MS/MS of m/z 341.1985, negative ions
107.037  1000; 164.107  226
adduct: [M-H]-
formula: C19H26N4O2
fragments: 164.107 C10H14NO-
smiles: CCCCOc1ccc(NC(=O)NCc2cnn3c2CCCC3)cc1
instrument: Orbitrap ID-X
collision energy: NCE 30
